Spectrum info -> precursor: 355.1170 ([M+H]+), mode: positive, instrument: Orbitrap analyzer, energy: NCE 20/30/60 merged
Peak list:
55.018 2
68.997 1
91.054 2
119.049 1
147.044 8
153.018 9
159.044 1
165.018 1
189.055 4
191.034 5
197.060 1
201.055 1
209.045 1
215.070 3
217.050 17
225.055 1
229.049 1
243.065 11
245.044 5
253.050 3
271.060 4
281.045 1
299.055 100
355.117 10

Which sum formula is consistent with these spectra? C20H18O6. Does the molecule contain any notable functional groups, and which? phenol; benzene ring; prenyl. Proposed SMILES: CC(C)=CCc1c(O)ccc(-c2coc3cc(O)cc(O)c3c2=O)c1O. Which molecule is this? Licoisoflavone A. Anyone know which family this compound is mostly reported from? Fabaceae.
